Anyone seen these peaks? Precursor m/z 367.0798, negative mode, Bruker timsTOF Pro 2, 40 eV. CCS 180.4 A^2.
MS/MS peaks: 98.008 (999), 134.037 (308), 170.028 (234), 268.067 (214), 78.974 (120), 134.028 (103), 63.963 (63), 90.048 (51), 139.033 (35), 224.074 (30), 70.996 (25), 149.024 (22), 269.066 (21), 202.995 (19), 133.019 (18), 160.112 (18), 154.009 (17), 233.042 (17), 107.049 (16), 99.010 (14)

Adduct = [M-H]-
Neutral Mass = 368.0864
Precursor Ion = C16H19N2O4S2-
Fragments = 170.028 C7H8NO2S-; 134.037 C8H6O2-; 134.028 C4H8NO2S-; 98.008 C4H4NS-; 78.974 HNO2S-
Formula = C16H20N2O4S2
Rdbe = 8
Groups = carboxylic acid, sulfonamide, benzene ring, thiazole
Smiles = CCC(C)(NS(=O)(=O)Cc1cccc(C(=O)O)c1)c1nc(C)cs1
